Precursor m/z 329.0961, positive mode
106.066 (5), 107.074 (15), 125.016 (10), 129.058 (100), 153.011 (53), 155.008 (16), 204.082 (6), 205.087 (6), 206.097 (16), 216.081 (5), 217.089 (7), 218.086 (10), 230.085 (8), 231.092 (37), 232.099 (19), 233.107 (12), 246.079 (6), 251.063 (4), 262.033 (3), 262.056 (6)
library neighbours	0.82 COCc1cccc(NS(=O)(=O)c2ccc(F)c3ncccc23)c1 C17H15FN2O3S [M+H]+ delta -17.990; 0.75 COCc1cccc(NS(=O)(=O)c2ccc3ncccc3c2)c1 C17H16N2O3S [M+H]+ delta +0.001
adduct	[M+H]+
candidate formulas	C12H19F3N2OS2 (-0.8 ppm), C17H16N2O3S (+2.0 ppm), C20H12F4 (+4.0 ppm), C17H16F4S (-6.3 ppm), C10H13FN8O2S (+6.7 ppm); 79 CHNOPSFCl formulas within 10 ppm
formula	C17H16N2O3S
precursor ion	C17H17N2O3S+
fragments	129.058 C9H7N+, 107.074 C7H9N+, 106.066 C7H8N+
smiles	c1(COC)cccc(NS(=O)(=O)c2cccc3ncccc23)c1
instrument	Bruker timsTOF Pro 2
collision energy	40 eV
ccs	167.4
